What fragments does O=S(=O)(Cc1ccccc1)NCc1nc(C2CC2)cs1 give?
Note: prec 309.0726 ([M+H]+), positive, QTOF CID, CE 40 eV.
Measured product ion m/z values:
abundant (> 30 %): m/z 91.055
less abundant (5–30 %): m/z 97.011, 98.014, 126.038, 138.038
low abundance (≤ 5 %): m/z 111.027
